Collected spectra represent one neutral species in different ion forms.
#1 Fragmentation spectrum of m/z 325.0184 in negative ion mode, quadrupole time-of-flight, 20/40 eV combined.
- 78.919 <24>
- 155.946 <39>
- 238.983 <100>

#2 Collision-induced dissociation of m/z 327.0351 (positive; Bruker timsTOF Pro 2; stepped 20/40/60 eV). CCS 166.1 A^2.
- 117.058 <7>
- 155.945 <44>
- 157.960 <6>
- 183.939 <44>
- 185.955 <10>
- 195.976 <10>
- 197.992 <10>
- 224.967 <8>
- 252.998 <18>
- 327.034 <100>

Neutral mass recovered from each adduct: 326.0257 from 325.0184 as [M-H]-, 326.0278 from 327.0351 as [M+H]+.
{"formula": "C13H15BrN2O3", "fragments": "from the [M-H]- precursor, 238.983 C9H8BrN2O-; 155.946 C5H3BrN-; 78.919 Br-", "smiles": "c1ncc(C(=O)N(CC(C)C(=O)O)C2CC2)cc1Br"}
